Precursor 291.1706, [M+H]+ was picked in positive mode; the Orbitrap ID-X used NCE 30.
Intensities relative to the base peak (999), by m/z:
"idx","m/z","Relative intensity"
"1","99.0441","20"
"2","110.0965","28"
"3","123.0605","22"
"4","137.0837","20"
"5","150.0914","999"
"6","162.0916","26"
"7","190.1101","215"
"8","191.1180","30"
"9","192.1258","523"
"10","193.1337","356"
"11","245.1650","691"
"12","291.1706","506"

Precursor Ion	C16H23N2O3+
Formula	C16H22N2O3
Groups	carboxylic acid, methoxy, tertiary amine, aniline nitrogen, benzene ring, piperazine
Smiles	COc1ccccc1N1CCN(C(C(=O)O)C2CC2)CC1
